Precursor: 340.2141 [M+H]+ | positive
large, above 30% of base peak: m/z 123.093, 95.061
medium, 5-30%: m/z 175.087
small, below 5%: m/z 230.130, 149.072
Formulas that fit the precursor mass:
C19H25N5O (+2.7 ppm), C19H33NS2 (+4.1 ppm), C14H25F4N5 (+6.5 ppm), C12H30N5O4P (+9.7 ppm); 21 CHNOPSFCl formulas within 10 ppm
MolecularFormula:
C19H25N5O
Which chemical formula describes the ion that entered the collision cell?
C19H26N5O+
What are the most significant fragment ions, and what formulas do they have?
175.087 C10H11N2O+, 123.093 C7H11N2+, 95.061 C5H7N2+
Functional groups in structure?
tertiary amine, benzene ring, piperazine, pyrazole
Structure, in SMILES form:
n1(CC)cc(CCN2CCN(c3nc4cc(C)ccc4o3)CC2)cn1
Instrument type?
Bruker timsTOF Pro 2
Which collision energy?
40 eV
CCS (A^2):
188.4
